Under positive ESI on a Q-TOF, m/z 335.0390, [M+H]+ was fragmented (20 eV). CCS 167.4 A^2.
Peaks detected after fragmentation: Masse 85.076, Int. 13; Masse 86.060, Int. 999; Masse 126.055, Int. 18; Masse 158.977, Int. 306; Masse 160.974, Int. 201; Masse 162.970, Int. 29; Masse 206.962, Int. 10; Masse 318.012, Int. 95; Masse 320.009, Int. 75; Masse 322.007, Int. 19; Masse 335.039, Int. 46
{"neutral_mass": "334.0310", "formula": "C13H16Cl2N2O2S", "fragments": "318.012 C13H14Cl2NO2S+; 158.977 C7H5Cl2+; 86.060 C4H8NO+", "neutral_losses": "H3N (ammonia) to 318.012", "groups": "amide, thioether, benzene ring, aryl chloride", "smiles": "NC(=O)CCCNC(=O)CSCc1ccc(Cl)cc1Cl", "name": "4-(2-{[(2,4-dichlorophenyl)methyl]sulfanyl}acetamido)butanamide"}
